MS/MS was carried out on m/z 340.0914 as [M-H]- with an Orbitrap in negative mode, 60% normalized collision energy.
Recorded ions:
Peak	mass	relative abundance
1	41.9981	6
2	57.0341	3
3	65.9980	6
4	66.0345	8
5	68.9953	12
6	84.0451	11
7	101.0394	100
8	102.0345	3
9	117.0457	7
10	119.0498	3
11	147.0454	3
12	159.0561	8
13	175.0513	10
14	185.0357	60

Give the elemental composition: C15H14F3N3O3
Assign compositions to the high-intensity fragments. 185.0357 C10H5N2O2-; 159.0561 C9H7N2O-; 117.0457 C7H5N2-; 84.0451 C4H6NO-; 68.9953 CF3-; 66.0345 C4H4N-; 65.9980 C3NO-; 41.9981 CNO-
Which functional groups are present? amide, benzene ring, morpholine, trifluoromethyl
Propose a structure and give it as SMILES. O=C(Cc1n[nH]c(=O)c2ccccc12)N1CCOC(C(F)(F)F)C1
